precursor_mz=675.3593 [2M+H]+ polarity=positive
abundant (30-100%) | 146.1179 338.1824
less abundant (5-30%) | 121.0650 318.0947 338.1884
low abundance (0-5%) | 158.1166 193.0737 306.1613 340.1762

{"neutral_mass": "337.1750", "formula": "C15H23N5O4", "fragments": "338.1824 C15H24N5O4+; 158.1166 C8H16NO2+; 146.1179 C7H16NO2+", "smiles": "COCC1CC(OC)CN1Cc1nc2c(=O)n(C)c(=O)n(C)c2[nH]1", "instrument": "Bruker timsTOF Pro 2", "collision_energy": "40 eV"}
